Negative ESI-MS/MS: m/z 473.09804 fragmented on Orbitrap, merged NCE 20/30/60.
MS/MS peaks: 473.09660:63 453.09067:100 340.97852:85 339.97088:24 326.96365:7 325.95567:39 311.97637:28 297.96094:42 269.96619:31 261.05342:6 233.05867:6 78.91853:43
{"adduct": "[M-H]-", "neutral_losses": "FH (hydrogen fluoride) to 453.09067", "formula": "C22H24BrFN4O2", "smiles": "COc1cc2c(Nc3ccc(Br)cc3F)ncnc2cc1OCC1CCN(C)CC1", "name": "Vandetanib"}
